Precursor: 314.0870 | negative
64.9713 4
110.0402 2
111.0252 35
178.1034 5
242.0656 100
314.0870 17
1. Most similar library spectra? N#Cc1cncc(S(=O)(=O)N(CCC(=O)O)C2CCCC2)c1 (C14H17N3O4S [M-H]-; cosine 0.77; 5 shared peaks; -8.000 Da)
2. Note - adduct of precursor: [M-H]-
3. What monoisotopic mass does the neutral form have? 315.0941
4. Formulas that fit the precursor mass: C14H18FNO4S (+0.7 ppm), C9H22ClN5OS2 (-3.7 ppm), C10H20ClFN3O3P (+8.9 ppm); 45 CHNOPSFCl formulas within 10 ppm
5. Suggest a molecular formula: C14H18FNO4S
6. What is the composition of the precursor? C14H17FNO4S-
7. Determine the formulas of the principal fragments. 242.0656 C11H13FNO2S-; 178.1034 C11H13FN-; 111.0252 C6H4FO-
8. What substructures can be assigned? amide; sulfone; benzene ring; aryl fluoride
9. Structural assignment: CC(Oc1cccc(F)c1)C(=O)NCC1CCS(=O)(=O)C1
10. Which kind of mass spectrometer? Bruker timsTOF Pro 2
11. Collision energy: 20 eV
12. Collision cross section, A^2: 170.5
